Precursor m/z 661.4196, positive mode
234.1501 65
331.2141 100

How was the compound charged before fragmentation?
[2M+H]+
Formula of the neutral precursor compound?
C18H26N4O2
Note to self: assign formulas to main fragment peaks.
331.2141 C18H27N4O2+; 234.1501 C14H20NO2+
Annotated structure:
Cc1nnc(CN2CC(COc3ccccc3)OC(C)(C)C2)n1C
MS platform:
Bruker timsTOF Pro 2
Energy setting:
40 eV
Collision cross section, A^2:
247.7
